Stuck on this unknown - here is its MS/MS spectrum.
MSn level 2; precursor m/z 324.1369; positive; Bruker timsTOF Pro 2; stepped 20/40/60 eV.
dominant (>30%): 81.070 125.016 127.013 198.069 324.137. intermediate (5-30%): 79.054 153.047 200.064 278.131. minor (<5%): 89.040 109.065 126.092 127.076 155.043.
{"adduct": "[M+H]+", "neutral_mass": "323.1288", "precursor_ion": "C17H23ClNO3+", "fragments": "198.069 C10H13ClNO+, 153.047 C9H10Cl+, 125.016 C7H6Cl+, 81.070 C6H9+, 79.054 C6H7+", "diagnostic_ions": "125.016 = chlorobenzyl", "formula": "C17H22ClNO3", "rdbe": "7", "groups": "carboxylic acid, amide, benzene ring, aryl chloride", "smiles": "CC(Cc1ccccc1Cl)C(=O)NC1CCC(C(=O)O)CC1"}
